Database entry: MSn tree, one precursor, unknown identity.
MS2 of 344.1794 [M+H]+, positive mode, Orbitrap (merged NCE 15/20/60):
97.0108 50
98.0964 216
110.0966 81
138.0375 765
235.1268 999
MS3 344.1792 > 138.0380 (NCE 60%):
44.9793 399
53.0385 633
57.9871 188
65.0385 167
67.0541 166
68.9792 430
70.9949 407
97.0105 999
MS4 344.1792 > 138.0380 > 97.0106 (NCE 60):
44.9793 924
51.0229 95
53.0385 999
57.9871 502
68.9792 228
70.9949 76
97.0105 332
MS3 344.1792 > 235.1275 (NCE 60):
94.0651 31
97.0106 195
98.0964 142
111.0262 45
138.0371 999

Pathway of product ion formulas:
C19H26N3OS+ -(C12H18N2O)-> C7H8NS+ -(C2H3N)-> C5H5S+
C19H26N3OS+ -(C6H7NO)-> C13H19N2S+
Q: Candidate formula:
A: C19H25N3OS
Q: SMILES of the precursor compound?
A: Cc1cccnc1OCC1CCN(Cc2nc3c(s2)CCC3)CC1
